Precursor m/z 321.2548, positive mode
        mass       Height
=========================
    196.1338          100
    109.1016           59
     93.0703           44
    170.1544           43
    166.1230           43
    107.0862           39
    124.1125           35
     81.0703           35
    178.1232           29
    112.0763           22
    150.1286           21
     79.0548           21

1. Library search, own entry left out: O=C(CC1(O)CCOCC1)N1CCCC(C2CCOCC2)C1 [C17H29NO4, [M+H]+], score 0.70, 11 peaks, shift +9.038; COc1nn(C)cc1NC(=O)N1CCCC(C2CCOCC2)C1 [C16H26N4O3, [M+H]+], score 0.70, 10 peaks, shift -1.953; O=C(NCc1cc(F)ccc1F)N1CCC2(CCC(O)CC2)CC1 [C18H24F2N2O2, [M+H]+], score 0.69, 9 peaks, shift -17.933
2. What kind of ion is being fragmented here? [M+H]+
3. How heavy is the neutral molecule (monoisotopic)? 320.2464
4. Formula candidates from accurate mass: C12H32N8S (+1.4 ppm), C19H32N2O2 (+3.6 ppm), C12H29FN8O (+8.4 ppm), C24H32 (-9.0 ppm); 10 CHNOPSFCl formulas within 10 ppm
5. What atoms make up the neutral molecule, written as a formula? C19H32N2O2
6. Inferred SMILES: C1(C2CCN(C(=O)NCC3(C4CC4)CCC3)CC2)CCOCC1
7. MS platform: Bruker timsTOF Pro 2
8. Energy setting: 40 eV
9. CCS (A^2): 186.2
